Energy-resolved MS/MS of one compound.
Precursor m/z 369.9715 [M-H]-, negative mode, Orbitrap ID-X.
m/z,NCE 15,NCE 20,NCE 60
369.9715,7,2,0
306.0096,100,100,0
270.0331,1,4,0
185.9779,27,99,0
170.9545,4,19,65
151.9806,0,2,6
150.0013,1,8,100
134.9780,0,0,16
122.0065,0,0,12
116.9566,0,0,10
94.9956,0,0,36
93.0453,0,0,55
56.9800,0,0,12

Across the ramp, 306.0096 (C13H9ClN3O2S-) is the base peak at the low end and 150.0013 (C7H4NOS-) at the high end.
fragments	306.0096 C13H9ClN3O2S-, 185.9779 C7H5ClNOS-, 150.0013 C7H4NOS-, 93.0453 C5H5N2-
formula	C13H10ClN3O4S2
name	Lornoxicam
smiles	CN1C(C(=O)Nc2ccccn2)=C(O)c2sc(Cl)cc2S1(=O)=O
